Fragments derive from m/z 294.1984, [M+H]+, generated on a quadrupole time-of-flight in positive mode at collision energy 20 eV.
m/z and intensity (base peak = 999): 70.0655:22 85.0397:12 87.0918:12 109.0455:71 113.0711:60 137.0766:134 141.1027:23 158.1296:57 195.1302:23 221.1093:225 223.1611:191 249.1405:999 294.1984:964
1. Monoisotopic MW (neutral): 293.1903
2. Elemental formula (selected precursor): C16H25FN3O+
3. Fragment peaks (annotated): 249.1405 C14H18FN2O+, 223.1611 C13H20FN2+, 221.1093 C12H14FN2O+, 137.0766 C9H10F+, 109.0455 C7H6F+
4. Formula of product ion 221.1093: C12H14FN2O+
5. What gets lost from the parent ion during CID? C2H7N (dimethylamine or ethylamine) to 249.1405
6. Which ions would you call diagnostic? 109.0455 = fluorobenzyl; 70.0655 = pyrrolinium (proline/pyrrolidine immonium)
7. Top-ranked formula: C16H24FN3O
8. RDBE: 6
9. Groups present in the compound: secondary amine, urea, benzene ring, pyrrolidine, aryl fluoride
10. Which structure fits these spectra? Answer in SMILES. CCNC(=O)N1CCC(NCC(C)c2ccc(F)cc2)C1
